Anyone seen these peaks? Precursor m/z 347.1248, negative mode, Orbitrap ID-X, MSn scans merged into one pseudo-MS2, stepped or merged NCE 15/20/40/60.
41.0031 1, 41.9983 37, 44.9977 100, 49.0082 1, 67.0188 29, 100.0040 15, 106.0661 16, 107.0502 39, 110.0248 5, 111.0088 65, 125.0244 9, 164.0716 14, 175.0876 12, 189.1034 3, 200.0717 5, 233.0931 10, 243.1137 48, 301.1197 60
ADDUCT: [M+HCOO]-
CANDIDATE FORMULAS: C16H18N2O4 (-0.2 ppm), C8H20ClFN6O3 (-1.1 ppm), C13H22ClF3O2 (+1.8 ppm), C9H18N8O2S (-2.5 ppm); 20 CHNOPSFCl formulas within 5 ppm
FORMULA: C16H18N2O4
NEUTRAL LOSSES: CH2O2 (formic acid from the adduct) to 301.1197
SMILES: Cc1ccc(OCC(=O)NCCNC(=O)c2ccco2)cc1
